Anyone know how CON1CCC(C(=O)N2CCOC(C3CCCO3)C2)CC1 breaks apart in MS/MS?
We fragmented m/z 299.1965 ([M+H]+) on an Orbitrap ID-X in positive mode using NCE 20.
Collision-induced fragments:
peaks = [(82.065, 50), (112.076, 6), (142.086, 28), (156.102, 2), (158.118, 23), (197.129, 7), (267.171, 30), (299.197, 100)]
